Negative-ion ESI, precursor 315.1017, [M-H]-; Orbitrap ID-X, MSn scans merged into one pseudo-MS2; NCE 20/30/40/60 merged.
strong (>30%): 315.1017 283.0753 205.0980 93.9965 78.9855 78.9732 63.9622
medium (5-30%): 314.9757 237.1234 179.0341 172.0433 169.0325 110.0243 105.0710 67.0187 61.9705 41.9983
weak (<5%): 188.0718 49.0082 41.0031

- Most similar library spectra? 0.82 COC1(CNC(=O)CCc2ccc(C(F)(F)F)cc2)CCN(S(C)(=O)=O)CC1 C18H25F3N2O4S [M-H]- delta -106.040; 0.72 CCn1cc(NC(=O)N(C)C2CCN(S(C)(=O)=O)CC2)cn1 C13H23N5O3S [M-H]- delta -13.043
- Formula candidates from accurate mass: C13H20N2O5S (-1.0 ppm), C16H25ClS2 (+1.1 ppm), C12H26FO2PS2 (-1.9 ppm); 29 CHNOPSFCl formulas within 5 ppm
- Formula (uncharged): C13H20N2O5S
- Top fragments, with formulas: 283.0753 C12H15N2O4S-, 205.0980 C11H13N2O2-, 93.9965 CH4NO2S-, 78.9855 CH3O2S-, 78.9732 HNO2S-, 67.0187 C4H3O-, 63.9622 O2S-, 41.9983 CNO-
- What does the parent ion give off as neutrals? CH4O (methanol) to 283.0753
- Annotation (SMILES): COC1(CNC(=O)c2ccoc2)CCN(S(C)(=O)=O)CC1
